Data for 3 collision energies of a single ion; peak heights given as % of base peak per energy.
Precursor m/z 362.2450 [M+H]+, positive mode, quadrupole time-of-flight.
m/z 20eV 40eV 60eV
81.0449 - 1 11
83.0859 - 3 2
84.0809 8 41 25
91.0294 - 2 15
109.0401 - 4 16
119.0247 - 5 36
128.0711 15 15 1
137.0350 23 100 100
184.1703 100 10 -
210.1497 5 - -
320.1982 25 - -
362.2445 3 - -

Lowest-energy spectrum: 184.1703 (C11H22NO+) on top. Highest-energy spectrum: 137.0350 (C6H5N2O2+) on top.
FRAGMENTS: 320.1982 C17H26N3O3+, 184.1703 C11H22NO+, 137.0350 C6H5N2O2+, 128.0711 C6H10NO2+, 119.0247 C6H3N2O+, 109.0401 C5H5N2O+, 91.0294 C5H3N2+, 84.0809 C5H10N+
FORMULA: C20H31N3O3
SMILES: CC(C)Oc1ncccc1NC(=O)N1CCC(OCC2CCCC2)CC1
NAME: 4-(cyclopentylmethoxy)-N-[2-(propan-2-yloxy)pyridin-3-yl]piperidine-1-carboxamide
